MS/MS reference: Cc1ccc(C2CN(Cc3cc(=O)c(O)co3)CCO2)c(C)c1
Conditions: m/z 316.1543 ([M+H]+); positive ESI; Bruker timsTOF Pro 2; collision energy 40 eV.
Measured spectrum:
mz,intensity
91.054,6
97.029,64
105.071,7
117.071,5
119.087,13
125.024,100
131.086,27
133.102,11
142.077,7
144.081,11
145.089,26
145.102,6
147.105,20
148.113,11
158.098,13
160.113,95
184.114,6
191.131,14
192.139,39
202.124,7
